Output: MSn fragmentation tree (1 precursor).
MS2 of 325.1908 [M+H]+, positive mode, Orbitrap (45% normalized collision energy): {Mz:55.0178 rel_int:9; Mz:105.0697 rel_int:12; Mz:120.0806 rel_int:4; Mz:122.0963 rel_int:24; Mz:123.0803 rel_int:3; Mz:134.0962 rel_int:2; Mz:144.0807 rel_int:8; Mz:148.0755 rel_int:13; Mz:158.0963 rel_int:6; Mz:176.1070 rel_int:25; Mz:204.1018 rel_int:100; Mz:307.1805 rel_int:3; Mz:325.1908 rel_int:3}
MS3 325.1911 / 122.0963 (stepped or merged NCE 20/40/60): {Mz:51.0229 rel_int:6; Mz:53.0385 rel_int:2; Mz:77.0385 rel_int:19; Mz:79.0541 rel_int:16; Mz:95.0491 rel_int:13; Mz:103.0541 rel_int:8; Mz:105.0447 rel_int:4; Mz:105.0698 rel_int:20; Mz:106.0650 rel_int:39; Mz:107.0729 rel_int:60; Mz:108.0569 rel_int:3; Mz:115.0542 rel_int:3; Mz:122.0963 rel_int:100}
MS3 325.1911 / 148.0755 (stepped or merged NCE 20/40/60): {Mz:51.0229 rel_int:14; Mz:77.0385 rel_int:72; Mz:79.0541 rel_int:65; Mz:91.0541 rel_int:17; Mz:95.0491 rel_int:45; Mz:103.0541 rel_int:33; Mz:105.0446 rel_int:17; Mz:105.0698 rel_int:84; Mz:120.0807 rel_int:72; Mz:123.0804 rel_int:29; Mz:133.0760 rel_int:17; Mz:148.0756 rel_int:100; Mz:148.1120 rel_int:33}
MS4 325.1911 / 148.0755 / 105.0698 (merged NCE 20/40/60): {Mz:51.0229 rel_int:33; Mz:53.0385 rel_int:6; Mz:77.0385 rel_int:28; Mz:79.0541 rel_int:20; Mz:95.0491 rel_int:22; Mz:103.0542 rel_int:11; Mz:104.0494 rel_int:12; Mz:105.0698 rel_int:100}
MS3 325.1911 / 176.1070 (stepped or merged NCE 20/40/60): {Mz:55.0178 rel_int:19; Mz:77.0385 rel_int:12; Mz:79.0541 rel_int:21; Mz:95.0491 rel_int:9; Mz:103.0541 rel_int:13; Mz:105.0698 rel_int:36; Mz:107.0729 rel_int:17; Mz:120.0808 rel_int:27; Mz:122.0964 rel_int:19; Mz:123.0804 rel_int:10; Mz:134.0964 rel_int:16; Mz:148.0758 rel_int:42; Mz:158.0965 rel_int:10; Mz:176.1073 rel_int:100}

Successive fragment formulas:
C20H25N2O2+, minus C12H13NO2 gives C8H12N+
C20H25N2O2+, minus C11H15NO gives C9H10NO+, minus CHNO gives C8H9+
C20H25N2O2+, minus C9H11NO gives C11H14NO+
Question: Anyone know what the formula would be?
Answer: C20H24N2O2
Question: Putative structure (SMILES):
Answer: Cc1cc(C)cc(NC(=O)CCC(=O)Nc2cc(C)cc(C)c2)c1
